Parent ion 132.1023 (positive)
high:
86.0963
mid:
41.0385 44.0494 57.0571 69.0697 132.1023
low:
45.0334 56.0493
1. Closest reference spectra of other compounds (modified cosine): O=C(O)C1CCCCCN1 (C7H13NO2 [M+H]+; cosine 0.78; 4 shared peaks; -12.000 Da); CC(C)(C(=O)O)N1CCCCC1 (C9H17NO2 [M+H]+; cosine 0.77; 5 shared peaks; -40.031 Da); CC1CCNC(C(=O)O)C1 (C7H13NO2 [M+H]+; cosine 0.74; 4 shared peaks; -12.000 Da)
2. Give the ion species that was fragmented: [M+H]+
3. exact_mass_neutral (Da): 131.0946
4. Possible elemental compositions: C6H13NO2 (+3.0 ppm)
5. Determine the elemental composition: C6H13NO2
6. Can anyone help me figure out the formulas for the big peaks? 86.0963 C5H12N+, 69.0697 C5H9+, 44.0494 C2H6N+
7. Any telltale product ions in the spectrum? 86.0963 = leucine/isoleucine immonium
8. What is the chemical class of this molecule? Amino acids, peptides, and analogues
9. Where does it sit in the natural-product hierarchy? Amino acids and Peptides / Small peptides
10. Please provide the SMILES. CCC(C)C(N)C(=O)O
11. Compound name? l-isoleucine
12. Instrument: Orbitrap ID-X
13. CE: stepped or merged NCE 15/20/60
